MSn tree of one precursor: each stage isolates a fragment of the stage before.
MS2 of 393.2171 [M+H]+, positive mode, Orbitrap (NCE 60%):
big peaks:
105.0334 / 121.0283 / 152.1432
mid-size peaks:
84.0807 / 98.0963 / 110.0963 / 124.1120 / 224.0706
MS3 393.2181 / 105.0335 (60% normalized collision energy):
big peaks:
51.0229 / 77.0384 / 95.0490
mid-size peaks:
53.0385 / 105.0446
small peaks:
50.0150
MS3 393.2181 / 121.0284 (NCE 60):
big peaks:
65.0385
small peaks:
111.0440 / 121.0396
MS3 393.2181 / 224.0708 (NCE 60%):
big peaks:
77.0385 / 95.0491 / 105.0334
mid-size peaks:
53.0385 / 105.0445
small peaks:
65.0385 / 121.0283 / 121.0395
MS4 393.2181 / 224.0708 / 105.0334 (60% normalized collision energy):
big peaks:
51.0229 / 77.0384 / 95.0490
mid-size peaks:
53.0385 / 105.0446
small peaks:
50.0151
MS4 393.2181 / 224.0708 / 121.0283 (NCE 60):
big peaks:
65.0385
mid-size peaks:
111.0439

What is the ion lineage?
C24H29N2O3+, minus C17H24N2O2 gives C7H5O+
C24H29N2O3+, minus C17H24N2O gives C7H5O2+
C24H29N2O3+, minus C10H19NO gives C14H10NO2+, minus C7H5NO gives C7H5O+
C24H29N2O3+, minus C10H19NO gives C14H10NO2+, minus C7H5N gives C7H5O2+
Formula	C24H28N2O3
Smiles	O=C(Nc1ccc(C(=O)OCC2CCCN3CCCCC23)cc1)c1ccccc1
